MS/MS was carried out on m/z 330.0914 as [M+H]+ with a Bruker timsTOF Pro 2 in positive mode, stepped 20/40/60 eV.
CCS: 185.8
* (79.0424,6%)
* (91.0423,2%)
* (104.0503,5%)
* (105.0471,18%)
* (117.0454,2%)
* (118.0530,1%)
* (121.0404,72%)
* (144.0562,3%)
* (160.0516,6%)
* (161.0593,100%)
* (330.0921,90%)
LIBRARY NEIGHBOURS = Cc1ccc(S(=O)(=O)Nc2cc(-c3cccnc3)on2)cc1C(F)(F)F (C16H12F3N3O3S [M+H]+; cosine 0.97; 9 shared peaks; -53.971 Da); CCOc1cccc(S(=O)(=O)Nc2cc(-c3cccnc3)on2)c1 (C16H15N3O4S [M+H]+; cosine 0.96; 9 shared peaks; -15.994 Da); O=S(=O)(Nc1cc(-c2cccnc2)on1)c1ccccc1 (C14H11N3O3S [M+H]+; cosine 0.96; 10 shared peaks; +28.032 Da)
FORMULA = C16H15N3O3S
GROUPS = sulfonamide; benzene ring; pyridine
SMILES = Cc1ccc(C)c(S(=O)(=O)Nc2cc(-c3cccnc3)on2)c1
NAME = 2,5-dimethyl-N-[5-(pyridin-3-yl)-1,2-oxazol-3-yl]benzene-1-sulfonamide
